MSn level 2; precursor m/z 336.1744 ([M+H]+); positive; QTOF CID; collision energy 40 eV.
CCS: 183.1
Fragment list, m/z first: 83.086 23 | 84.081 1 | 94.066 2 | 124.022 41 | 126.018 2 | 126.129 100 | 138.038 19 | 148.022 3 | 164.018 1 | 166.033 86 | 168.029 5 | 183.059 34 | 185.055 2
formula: C17H25N3O2S
smiles: C(C(=O)Nc1ccccc1SCC(N)=O)N(C)C1CCCCC1
name: 2-[(2-{2-[cyclohexyl(methyl)amino]acetamido}phenyl)sulfanyl]acetamide
